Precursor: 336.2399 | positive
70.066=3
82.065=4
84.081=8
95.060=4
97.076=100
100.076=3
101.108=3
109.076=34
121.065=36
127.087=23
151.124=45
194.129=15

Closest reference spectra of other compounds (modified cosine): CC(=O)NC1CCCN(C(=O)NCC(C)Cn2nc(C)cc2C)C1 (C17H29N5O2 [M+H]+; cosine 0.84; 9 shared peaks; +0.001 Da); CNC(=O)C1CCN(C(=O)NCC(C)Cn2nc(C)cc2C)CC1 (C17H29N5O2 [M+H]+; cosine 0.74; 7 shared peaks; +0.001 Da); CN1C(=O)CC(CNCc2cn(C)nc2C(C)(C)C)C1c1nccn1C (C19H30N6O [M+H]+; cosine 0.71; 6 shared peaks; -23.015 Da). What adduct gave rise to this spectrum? [M+H]+. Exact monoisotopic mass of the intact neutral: 335.2321. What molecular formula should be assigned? C17H29N5O2. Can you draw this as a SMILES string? CC(=O)N1CCCN(C(=O)NCC(C)Cn2nc(C)cc2C)CC1. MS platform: Bruker timsTOF Pro 2. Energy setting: 60 eV. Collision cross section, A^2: 176.0.
